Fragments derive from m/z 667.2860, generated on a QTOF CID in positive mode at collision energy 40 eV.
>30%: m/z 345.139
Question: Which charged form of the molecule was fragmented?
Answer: [2M+Na]+
Question: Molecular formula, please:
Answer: C17H20F2N2O2
